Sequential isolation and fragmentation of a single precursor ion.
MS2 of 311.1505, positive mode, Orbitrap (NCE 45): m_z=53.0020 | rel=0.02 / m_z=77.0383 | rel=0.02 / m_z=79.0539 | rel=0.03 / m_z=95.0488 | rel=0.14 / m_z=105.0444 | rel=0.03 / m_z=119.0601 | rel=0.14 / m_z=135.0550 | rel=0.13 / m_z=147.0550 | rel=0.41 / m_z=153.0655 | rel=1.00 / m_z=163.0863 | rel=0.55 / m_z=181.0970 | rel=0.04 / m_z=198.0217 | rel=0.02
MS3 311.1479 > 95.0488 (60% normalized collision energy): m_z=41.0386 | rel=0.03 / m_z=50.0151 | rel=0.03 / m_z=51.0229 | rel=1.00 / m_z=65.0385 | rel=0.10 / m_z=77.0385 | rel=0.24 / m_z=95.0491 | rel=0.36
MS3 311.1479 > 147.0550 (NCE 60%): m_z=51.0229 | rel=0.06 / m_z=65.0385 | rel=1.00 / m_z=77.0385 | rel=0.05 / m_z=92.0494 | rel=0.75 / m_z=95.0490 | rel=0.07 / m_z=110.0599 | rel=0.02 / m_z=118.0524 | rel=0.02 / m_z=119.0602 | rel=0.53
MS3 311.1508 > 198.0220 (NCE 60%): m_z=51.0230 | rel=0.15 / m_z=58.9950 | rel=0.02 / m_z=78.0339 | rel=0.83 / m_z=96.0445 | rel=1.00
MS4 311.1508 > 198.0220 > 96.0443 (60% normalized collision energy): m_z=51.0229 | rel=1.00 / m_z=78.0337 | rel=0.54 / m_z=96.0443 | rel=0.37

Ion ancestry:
C17H19N4O2+ -(C9H12N2O)-> C8H7N2O+
ADDUCT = [M+H]+
FORMULA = C17H18N4O2
NAME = 4-(3-cyclopropyl-1-ethyl-1H-pyrazole-5-carbonyl)-1,2,3,4-tetrahydroquinoxalin-2-one
SMILES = CCn1nc(C2CC2)cc1C(=O)N1CC(=O)Nc2ccccc21
